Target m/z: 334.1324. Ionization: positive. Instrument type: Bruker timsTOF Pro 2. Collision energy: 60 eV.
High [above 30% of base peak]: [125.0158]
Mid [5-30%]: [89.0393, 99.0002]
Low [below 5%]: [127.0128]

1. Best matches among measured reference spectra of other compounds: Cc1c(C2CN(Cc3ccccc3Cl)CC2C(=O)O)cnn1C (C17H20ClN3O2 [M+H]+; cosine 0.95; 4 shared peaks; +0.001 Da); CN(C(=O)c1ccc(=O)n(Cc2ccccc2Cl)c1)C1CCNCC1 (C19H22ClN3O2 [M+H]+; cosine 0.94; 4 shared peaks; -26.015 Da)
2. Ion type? [M+H]+
3. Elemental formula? C17H20ClN3O2
4. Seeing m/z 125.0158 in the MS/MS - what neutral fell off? C10H15N3O2
5. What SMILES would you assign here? Cn1cc(C2CCN(C(=O)COCc3ccccc3Cl)C2)cn1
6. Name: 2-[(2-chlorophenyl)methoxy]-1-[3-(1-methyl-1H-pyrazol-4-yl)pyrrolidin-1-yl]ethan-1-one
